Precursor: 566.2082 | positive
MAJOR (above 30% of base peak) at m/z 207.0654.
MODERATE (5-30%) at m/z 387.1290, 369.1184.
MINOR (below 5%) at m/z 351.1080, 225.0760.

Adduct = [M+NH4]+
Candidate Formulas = C23H32O15 (+0.5 ppm), C25H29FN4O7S (+0.5 ppm), C15H30F2N10O6S2 (-2.8 ppm); 306 CHNOPSFCl formulas within 5 ppm
Formula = C23H32O15
Fragments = 387.1290 C17H23O10+; 369.1184 C17H21O9+; 225.0760 C11H13O5+; 207.0654 C11H11O4+
Name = Sibiricose A1
Smiles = COc1cc(C=CC(=O)OCC2OC(OC3(CO)OC(CO)C(O)C3O)C(O)C(O)C2O)cc(OC)c1O
Reported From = Polygala sibirica, Polygala arillata
Instrument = Orbitrap ID-X
Collision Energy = NCE 15%
